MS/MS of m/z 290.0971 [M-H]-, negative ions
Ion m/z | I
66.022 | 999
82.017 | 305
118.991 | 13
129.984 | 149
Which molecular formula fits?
C14H17N3O2S
Q: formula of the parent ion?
C14H16N3O2S-
For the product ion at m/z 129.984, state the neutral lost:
C11H14N
Can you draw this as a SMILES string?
Cc1cc(C)c2c(c1)N(S(=O)(=O)c1cn[nH]c1)CCC2
MS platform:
Bruker timsTOF Pro 2
CE:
60 eV
CCS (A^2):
166.4
